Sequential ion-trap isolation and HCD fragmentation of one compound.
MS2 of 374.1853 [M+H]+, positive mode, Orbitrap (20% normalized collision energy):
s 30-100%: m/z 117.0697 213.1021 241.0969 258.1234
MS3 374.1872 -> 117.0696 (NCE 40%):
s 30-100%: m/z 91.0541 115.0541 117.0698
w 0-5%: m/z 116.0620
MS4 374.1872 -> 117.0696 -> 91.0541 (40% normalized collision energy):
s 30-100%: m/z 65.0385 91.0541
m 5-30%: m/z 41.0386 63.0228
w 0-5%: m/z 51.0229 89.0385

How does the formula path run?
C23H24N3O2+ -(C14H15N3O2)-> C9H9+ -(C2H2)-> C7H7+
{"formula": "C23H23N3O2", "smiles": "C1CC2=Nc3ccccc3N(CC(=O)NC3CCc4ccccc43)C(=O)C2C1"}
